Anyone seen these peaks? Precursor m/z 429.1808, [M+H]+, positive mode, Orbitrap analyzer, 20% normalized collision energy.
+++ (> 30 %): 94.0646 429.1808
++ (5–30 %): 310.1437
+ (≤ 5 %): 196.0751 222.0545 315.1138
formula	C26H24N2O4
rdbe	16
groups	carboxylic acid; ketone; urea; benzene ring
smiles	O=C(Nc1ccccc1)Nc1ccc(-c2ccc(C(=O)C3CCCC3C(=O)O)cc2)cc1
